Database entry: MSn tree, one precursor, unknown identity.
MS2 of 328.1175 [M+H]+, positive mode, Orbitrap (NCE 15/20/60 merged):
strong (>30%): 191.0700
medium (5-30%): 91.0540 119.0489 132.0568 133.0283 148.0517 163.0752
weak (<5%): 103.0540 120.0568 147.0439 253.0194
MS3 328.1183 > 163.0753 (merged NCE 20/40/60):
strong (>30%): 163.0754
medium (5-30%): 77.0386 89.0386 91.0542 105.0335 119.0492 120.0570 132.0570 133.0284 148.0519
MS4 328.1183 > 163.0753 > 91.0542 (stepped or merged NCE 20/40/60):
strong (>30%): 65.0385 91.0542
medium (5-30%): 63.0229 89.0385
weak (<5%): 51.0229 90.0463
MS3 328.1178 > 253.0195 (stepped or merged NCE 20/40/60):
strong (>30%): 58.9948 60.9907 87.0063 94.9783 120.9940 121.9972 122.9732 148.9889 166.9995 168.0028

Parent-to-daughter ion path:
C18H18NO5+ -(C8H7NO3)-> C10H11O2+ -(C3H4O2)-> C7H7+
{"formula": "C18H17NO5", "class": "Cinnamic acids and derivatives / Cinnamic acid amides", "smiles": "c1c(C=CC(=O)Nc2ccccc2C(=O)O)ccc(OC)c1OC", "name": "tranilast"}
